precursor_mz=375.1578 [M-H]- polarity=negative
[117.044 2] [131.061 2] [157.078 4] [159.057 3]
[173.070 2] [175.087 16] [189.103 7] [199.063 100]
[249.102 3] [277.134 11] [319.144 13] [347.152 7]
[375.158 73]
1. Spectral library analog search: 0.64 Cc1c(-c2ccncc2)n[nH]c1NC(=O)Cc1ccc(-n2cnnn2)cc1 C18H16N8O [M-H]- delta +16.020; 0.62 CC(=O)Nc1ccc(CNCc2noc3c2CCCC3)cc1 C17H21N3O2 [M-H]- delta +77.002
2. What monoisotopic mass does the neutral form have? 376.1648
3. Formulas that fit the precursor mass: C20H20N6O2 (+0.8 ppm), C9H23ClF2N10O2 (-3.0 ppm), C15H20F4N6O (+4.3 ppm); 96 CHNOPSFCl formulas within 10 ppm
4. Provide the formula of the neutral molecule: C20H20N6O2
5. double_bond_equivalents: 14
6. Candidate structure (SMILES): N1C(=O)C(C)(C)N(C(=O)Cn2nnc(-c3ccccc3C)n2)c2ccccc21
7. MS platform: Bruker timsTOF Pro 2
8. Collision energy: 20 eV
9. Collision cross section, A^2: 194.5
